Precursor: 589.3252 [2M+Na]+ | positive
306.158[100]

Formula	C17H21N3O
Instrument	Bruker timsTOF Pro 2
Collision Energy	40 eV
Ccs	251.2
